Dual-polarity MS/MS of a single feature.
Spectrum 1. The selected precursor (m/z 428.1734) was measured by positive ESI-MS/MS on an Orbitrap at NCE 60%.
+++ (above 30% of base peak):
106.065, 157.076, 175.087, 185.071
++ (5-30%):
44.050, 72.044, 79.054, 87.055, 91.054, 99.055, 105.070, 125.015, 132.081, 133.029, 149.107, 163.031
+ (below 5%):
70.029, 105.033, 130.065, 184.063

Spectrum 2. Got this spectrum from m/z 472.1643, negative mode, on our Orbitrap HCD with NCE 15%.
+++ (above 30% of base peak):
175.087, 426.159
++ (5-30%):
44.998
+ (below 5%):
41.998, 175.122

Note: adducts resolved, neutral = 427.1661 from 428.1734 as [M+H]+, 427.1661 from 472.1643 as [M+HCOO]-.
1. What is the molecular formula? C23H26ClN3O3
2. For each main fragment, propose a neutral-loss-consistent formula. from the [M+H]+ precursor, 185.071 C11H9N2O+; 175.087 C10H11N2O+; 157.076 C10H9N2+; 106.065 C7H8N+; 87.055 C3H7N2O+
3. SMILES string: O=C1NCCN(C(=O)NCC2(c3cccc(Cl)c3)CCOCC2)C1c1ccccc1
